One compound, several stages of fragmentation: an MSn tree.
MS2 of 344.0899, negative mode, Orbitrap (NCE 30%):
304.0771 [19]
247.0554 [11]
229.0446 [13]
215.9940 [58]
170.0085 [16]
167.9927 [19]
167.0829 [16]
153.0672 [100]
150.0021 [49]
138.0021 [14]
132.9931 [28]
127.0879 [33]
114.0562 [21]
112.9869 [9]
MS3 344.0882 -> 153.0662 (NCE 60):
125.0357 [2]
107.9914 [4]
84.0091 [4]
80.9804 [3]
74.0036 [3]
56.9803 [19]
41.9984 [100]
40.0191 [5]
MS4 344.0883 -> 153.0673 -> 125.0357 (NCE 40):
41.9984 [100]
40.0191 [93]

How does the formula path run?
C14H16F2N3O3S- -(C7H7F2NOS)-> C7H9N2O2- -(C2H4)-> C5H5N2O2-
Fragmented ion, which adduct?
[M-H]-
What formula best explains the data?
C14H17F2N3O3S
Q: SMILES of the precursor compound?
C(=O)(CNC(=O)c1ccsc1C(F)F)N1CCCC1C(=O)NC
